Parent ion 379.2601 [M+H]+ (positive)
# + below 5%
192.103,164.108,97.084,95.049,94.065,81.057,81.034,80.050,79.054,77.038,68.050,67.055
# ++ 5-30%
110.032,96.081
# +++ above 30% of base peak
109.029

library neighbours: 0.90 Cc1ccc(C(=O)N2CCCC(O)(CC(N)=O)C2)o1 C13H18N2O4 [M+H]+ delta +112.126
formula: C21H34N2O4
fragments: 109.029 C6H5O2+; 96.081 C6H10N+
smiles: CCC(CC(=O)N1CCC(O)(CNC(=O)c2occc2C)CC1)C(C)(C)C
name: N-{[1-(3-ethyl-4,4-dimethylpentanoyl)-4-hydroxypiperidin-4-yl]methyl}-3-methylfuran-2-carboxamide
instrument: Bruker timsTOF Pro 2
collision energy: 60 eV
ccs: 201.9
